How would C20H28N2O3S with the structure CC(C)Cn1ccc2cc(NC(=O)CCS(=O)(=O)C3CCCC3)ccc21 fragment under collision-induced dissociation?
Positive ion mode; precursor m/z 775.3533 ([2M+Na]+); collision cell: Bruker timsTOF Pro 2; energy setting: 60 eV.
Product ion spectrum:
strong (>30%): 399.171 [C20H28N2NaO3S+]
medium (5-30%): 211.121 [C12H16N2Na+] 265.131 [C15H18N2NaO+]
weak (<5%): 142.978 [C3H4NaO3S+]
Ion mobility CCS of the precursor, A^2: 287.3
